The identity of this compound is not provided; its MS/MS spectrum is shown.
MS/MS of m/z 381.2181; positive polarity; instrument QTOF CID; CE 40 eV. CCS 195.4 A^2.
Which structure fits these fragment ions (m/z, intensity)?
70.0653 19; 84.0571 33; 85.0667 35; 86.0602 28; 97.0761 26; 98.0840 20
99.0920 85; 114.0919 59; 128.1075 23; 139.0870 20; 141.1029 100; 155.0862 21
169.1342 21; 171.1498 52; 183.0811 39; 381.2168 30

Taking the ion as [M+H]+, the neutral mass is 381.2181 - 1.0073 = 380.2108 Da.
10 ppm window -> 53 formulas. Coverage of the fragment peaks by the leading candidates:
C16H28N8OS +0.4 ppm, 94%
C23H28N2O3 +2.2 ppm, 94%
C17H29N6O2P +4.9 ppm, 94%
C16H25FN8O2 +6.2 ppm, 94%
C18H26F2N6O -7.3 ppm, 94%
Equal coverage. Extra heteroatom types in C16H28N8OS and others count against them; C23H28N2O3 stands (+2.2 ppm, RDBE 11).
Candidate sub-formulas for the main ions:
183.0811 C13H11O+, loss of C10H18N2O2
171.1498 C9H19N2O+, loss of C14H10O2
141.1029 C7H13N2O+, loss of C16H16O2
114.0919 C6H12NO+, loss of C17H17NO2
99.0920 C5H11N2+, loss of C18H18O3
97.0761 C5H9N2+, loss of C18H20O3
86.0602 C4H8NO+, loss of C19H21NO2
85.0667 C5H9O+, loss of C18H20N2O2
84.0571 C5H8O+, loss of C18H21N2O2
Cleaved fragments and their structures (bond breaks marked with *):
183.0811 *COc1ccc(-c2ccccc2)cc1
171.1498 *N1CCN(CC2CCCO2)CC1
141.1029 *CC(=O)N1CCN(C*)CC1
99.0920 *CN1CCN(*)CC1
Pretty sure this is O=C(COc1ccc(-c2ccccc2)cc1)N1CCN(CC2CCCO2)CC1 - formula checks out as C23H28N2O3.
